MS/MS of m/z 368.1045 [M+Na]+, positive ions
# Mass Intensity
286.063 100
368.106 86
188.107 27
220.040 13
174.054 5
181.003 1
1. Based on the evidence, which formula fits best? C17H19N3O3S
2. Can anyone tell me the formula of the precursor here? C17H19N3NaO3S+
3. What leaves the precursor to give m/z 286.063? C5H6O
4. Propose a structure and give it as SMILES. COc1ccc(-c2noc(C3CSCN3C(=O)C3CCC3)n2)cc1
5. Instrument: Bruker timsTOF Pro 2
6. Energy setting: 20/40/60 eV combined
7. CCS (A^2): 190.8
